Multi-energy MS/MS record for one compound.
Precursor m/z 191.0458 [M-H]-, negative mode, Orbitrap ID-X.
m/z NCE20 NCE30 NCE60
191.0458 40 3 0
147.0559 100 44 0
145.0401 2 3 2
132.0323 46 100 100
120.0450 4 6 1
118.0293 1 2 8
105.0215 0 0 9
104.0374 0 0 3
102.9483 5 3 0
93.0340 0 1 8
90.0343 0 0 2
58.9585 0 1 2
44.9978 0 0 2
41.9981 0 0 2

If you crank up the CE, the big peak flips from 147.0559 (C8H7N2O-) to 132.0323 (C7H4N2O-).
Fragment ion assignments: 147.0559 C8H7N2O-; 132.0323 C7H4N2O-. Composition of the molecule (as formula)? C9H8N2O3. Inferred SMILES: Cn1ncc2cc(C(=O)O)cc(O)c21.
